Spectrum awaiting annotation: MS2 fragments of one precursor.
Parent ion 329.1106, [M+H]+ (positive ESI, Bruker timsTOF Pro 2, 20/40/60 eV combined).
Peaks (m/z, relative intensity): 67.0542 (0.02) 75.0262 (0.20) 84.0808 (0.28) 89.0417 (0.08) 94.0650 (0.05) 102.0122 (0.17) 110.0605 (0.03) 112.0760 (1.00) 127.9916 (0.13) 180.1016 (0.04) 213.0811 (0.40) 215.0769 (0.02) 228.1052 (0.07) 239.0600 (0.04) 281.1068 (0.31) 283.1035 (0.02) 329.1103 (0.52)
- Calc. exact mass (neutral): 328.1028
- m/z 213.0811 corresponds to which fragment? C8H13N4OS+
- Which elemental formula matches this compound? C13H20N4O2S2
- Rings/DBs: 6
- Tentative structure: C(C)(CC(=O)N1CCC(C(=O)Nc2nncs2)CC1)SC
